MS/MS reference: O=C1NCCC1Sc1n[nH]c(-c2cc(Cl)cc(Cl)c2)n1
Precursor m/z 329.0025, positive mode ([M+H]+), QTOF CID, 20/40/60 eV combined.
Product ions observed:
84.045	10 "C4H6NO+"
85.052	6
116.017	29 "C4H6NOS+"
171.972	20
213.994	39 "C8H6Cl2N3+"
245.965	9 "C8H6Cl2N3S+"
271.981	26 "C10H8Cl2N3S+"
329.003	100 "C12H11Cl2N4OS+"
CCS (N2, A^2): 172.4
